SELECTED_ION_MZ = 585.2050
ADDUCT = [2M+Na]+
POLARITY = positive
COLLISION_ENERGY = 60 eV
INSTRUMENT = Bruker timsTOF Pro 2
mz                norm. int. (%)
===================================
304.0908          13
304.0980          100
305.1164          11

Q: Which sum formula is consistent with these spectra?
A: C15H12FN5
Q: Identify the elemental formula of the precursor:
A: C30H24F2N10Na+
Q: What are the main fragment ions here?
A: 304.0980 C15H12FN5Na+
